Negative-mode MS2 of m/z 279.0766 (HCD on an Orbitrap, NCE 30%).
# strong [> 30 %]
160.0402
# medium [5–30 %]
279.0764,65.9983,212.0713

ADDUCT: [M-H]-
FORMULA: C16H12N2O3
SMILES: N#CC(=Cc1ccc(O)c(O)c1)C(=O)Nc1ccccc1
